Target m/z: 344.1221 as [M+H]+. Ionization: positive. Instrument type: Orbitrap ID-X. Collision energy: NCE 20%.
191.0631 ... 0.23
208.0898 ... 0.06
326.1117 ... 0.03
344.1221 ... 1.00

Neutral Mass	343.1155
Formula	C18H18FN3OS
Smiles	c1csc(-c2cn(C)c(CCNC(=O)Cc3ccc(F)cc3)n2)c1
